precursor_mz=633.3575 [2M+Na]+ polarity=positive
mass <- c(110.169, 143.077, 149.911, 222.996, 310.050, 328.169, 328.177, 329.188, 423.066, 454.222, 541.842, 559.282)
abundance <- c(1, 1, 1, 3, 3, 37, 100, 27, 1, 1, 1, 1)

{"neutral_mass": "305.1852", "formula": "C15H23N5O2", "instrument": "Bruker timsTOF Pro 2", "collision_energy": "40 eV", "ccs": "241.8"}
